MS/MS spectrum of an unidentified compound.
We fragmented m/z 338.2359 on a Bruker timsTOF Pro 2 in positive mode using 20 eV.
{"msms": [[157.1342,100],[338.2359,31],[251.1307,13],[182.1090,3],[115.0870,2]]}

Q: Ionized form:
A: [M+H]+
Q: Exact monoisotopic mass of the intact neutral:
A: 337.2278
Q: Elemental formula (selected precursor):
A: C17H29FN5O+
Q: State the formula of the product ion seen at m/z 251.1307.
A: C12H16FN4O+
Q: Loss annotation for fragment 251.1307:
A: C5H13N
Q: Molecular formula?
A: C17H28FN5O
Q: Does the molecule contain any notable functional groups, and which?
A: tertiary amine, urea, pyridine, piperazine, aryl fluoride
Q: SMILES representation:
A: CCN(CCNC(=O)N1CCN(c2ncccc2F)CC1)C(C)C
